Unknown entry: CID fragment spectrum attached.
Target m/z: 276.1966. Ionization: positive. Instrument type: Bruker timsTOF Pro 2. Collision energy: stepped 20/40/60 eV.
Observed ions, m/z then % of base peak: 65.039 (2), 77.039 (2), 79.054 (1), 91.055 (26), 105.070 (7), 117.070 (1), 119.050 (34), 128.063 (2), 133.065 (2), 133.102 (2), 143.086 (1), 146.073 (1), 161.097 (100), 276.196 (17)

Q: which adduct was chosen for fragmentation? [M+H]+
Which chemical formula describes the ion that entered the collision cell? C17H26NO2+
Give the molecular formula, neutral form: C17H25NO2
How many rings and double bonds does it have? 6
Contained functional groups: alcohol; secondary amine; benzene ring
Connectivity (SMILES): CC1(C)Cc2cccc(CNCC3(CCO)CC3)c2O1
